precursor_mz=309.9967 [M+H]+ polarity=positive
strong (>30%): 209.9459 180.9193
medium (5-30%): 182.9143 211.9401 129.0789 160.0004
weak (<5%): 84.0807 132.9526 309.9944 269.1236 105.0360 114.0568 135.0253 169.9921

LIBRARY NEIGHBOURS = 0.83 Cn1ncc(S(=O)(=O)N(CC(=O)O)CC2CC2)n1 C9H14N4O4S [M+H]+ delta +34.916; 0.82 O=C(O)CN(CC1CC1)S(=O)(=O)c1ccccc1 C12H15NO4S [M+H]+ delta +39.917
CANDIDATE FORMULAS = C16H4FNO3S (-0.5 ppm), C10H12ClNO4S2 (-0.7 ppm), C9H9FNO6PS (+7.1 ppm), C7H11F3NO3PS2 (+7.8 ppm); 63 CHNOPSFCl formulas within 10 ppm
FORMULA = C10H12ClNO4S2
PRECURSOR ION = C10H13ClNO4S2+
FRAGMENTS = 209.9459 C5H5ClNO2S2+, 180.9193 C4H2ClO2S2+, 129.0789 C6H11NO2+
GROUPS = carboxylic acid, sulfonamide, thiophene, aryl chloride
NAME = 2-[N-(cyclopropylmethyl)-5-chlorothiophene-2-sulfonamido]acetic acid
SMILES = C1CC1CN(CC(=O)O)S(=O)(=O)c1ccc(Cl)s1
INSTRUMENT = Bruker timsTOF Pro 2
COLLISION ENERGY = 20 eV
CCS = 162.0
